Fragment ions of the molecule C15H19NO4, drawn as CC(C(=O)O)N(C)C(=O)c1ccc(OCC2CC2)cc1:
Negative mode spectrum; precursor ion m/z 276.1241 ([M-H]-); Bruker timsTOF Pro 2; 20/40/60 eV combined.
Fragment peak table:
Strong, over 30%: m/z 276.1242 [C15H18NO4-]; 232.1342 [C14H18NO2-]; 230.1181 [C14H16NO2-]; 175.0648 [C10H9NO2-]; 147.0822 [C10H11O-]; 92.0261 [C6H4O-]
Medium, 5 to 30%: m/z 177.0798 [C10H11NO2-]; 162.0556 [C9H8NO2-]; 160.0398 [C9H6NO2-]; 148.0396 [C8H6NO2-]; 146.0248 [C8H4NO2-]; 134.0599 [C8H8NO-]
Collision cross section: 177.5
